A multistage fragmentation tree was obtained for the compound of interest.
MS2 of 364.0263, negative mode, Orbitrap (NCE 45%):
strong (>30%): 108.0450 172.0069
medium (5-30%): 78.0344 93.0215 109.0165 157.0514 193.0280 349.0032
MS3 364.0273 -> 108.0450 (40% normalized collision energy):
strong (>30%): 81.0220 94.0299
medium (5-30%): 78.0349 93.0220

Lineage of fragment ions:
C14H11ClN5O3S- -(C8H5ClN4O2S)-> C6H6NO-
Adduct: [M-H]-
Formula: C14H12ClN5O3S
Smiles: c1ncc(S(=O)(=O)Nc2ccn(-c3ncccc3Cl)n2)cc1OC
Name: N-[1-(3-chloropyridin-2-yl)-1H-pyrazol-3-yl]-5-methoxypyridine-3-sulfonamide
